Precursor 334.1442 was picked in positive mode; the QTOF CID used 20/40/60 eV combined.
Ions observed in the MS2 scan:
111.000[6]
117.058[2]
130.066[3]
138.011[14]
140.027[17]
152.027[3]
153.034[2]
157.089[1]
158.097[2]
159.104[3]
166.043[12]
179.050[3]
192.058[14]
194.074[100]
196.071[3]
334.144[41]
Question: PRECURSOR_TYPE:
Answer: [M+H]+
Question: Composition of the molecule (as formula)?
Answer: C16H20ClN5O
Question: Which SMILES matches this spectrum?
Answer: c1(Cl)ccc(N2CCC(NC(=O)c3cn(CC)nn3)CC2)cc1
